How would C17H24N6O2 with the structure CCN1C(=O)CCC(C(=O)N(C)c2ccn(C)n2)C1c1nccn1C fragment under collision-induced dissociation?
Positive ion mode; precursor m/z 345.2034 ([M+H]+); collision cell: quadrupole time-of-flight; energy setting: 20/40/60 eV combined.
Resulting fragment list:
intense, 30-100%: 133.0766 [C8H9N2+]; 234.1248 [C12H16N3O2+]; 345.2041 [C17H25N6O2+]
moderate, 5-30%: 83.0606 [C4H7N2+]; 95.0606 [C5H7N2+]; 110.0717 [C5H8N3+]; 135.0922 [C8H11N2+]; 138.0668 [C6H8N3O+]; 138.1033 [C7H12N3+]; 152.0712 [C8H10NO2+]; 161.0718 [C9H9N2O+]; 163.0873 [C9H11N2O+]; 176.0827 [C9H10N3O+]; 189.0665 [C10H9N2O2+]; 190.0983 [C10H12N3O+]; 204.1247 [C10H14N5+]; 206.1295 [C11H16N3O+]; 218.0932 [C11H12N3O2+]; 263.1511 [C13H19N4O2+]; 300.1466 [C15H18N5O2+]
Collision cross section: 177.5
